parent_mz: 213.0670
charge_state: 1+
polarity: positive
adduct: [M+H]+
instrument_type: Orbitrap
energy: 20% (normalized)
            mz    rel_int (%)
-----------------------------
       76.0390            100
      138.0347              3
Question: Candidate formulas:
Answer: C9H9FN2O3 (0.0 ppm), C6H14Cl2N4 (+0.8 ppm), C7H11F3N2S (+1.0 ppm); 5 CHNOPSFCl formulas within 5 ppm
Question: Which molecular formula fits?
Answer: C9H9FN2O3
Question: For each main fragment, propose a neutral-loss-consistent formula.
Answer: 76.0390 C2H6NO2+
Question: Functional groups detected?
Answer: carboxylic acid, urea, benzene ring, aryl fluoride
Question: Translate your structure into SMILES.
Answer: O=C(O)CNC(=O)Nc1ccccc1F
